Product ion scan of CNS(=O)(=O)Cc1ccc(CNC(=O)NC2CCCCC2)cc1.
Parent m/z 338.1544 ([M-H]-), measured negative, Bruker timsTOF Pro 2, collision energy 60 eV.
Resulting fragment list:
# major (over 30%)
63.963 [O2S-] 118.067 [C8H8N-]
# moderate (5 to 30%)
64.970 [HO2S-] 92.987 [CH3NO2S-] 93.996 [CH4NO2S-] 132.083 [C9H10N-]
CCS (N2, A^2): 178.0
